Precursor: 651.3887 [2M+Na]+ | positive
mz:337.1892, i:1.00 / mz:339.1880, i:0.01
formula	C19H26N2O2
fragments	337.1892 C19H26N2NaO2+
instrument	Bruker timsTOF Pro 2
collision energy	stepped 20/40/60 eV
ccs	255.2
